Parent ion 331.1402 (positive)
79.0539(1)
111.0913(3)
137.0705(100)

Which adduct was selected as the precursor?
[M+H]+
Formula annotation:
C16H18N4O4
Precursor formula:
C16H19N4O4+
Top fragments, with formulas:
137.0705 C7H9N2O+
Identify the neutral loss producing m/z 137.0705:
C9H10N2O3
Propose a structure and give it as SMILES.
Cc1nn(C)c(C)c1C(=O)Nc1ccc(C(=O)NCC(=O)O)cc1
Which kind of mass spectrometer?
Orbitrap ID-X
Which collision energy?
NCE 60%
